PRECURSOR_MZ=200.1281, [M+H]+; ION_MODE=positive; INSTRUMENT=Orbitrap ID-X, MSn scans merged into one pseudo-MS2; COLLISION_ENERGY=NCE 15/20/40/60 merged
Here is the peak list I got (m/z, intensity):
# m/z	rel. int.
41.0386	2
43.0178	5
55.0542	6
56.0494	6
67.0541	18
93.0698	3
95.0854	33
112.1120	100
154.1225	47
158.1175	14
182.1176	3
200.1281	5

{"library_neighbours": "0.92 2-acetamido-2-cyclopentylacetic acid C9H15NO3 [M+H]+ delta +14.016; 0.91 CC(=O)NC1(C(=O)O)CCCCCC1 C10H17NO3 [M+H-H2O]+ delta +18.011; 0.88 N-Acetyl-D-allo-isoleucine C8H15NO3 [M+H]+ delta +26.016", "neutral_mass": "199.1208", "formula": "C10H17NO3", "rdbe": "3", "groups": "carboxylic acid, amide", "smiles": "CC(=O)NC1(C(=O)O)CCC(C)CC1"}
